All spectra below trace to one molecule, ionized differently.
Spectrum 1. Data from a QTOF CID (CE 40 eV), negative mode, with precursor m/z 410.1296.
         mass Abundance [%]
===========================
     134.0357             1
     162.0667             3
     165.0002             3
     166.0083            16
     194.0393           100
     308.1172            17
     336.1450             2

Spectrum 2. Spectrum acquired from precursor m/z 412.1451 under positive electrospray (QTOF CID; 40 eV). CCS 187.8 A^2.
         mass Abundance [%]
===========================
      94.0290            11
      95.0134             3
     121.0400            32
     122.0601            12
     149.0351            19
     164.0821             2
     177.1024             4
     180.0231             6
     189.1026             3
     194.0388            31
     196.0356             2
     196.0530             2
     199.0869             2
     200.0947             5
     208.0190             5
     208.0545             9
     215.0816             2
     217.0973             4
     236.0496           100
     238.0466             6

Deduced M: 411.1369 from 410.1296 as [M-H]-; 411.1378 from 412.1451 as [M+H]+.
Q: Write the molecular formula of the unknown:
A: C20H21N5O3S
Q: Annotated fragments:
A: from the [M+H]+ precursor, 208.0545 C9H10N3OS+; 208.0190 C8H6N3O2S+; 194.0388 C8H8N3OS+; 180.0231 C7H6N3OS+; 122.0601 C7H8NO+
Q: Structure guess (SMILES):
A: n1(CC)c(SCC(=O)Nc2cccc(N3CCCC3=O)c2)nnc1-c1ccco1
Q: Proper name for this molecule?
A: 2-{[4-ethyl-5-(furan-2-yl)-4H-1,2,4-triazol-3-yl]sulfanyl}-N-[3-(2-oxopyrrolidin-1-yl)phenyl]acetamide
